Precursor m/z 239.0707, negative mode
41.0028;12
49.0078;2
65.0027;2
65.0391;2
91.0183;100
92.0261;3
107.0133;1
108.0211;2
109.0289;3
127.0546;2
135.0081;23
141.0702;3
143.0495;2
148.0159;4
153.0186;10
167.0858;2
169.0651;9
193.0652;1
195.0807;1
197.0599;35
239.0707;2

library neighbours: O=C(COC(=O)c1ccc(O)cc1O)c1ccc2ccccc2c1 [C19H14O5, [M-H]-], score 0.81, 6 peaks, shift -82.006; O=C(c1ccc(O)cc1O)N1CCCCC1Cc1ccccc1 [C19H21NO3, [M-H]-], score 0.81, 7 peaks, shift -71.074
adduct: [M-H]-
formula: C15H12O3
fragments: 197.0599 C13H9O2-, 169.0651 C12H9O-, 135.0081 C7H3O3-, 91.0183 C6H3O-, 41.0028 C2HO-
class: Phenylpropanoids and polyketides > Flavonoids
np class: Shikimates and Phenylpropanoids > Flavonoids
name: 7-hydroxyflavanone
smiles: O=C1CC(c2ccccc2)Oc2cc(O)ccc21
reported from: Virola surinamensis, Zuccagnia punctata, Muntingia calabura and others
instrument: Orbitrap ID-X
collision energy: 60% (normalized)
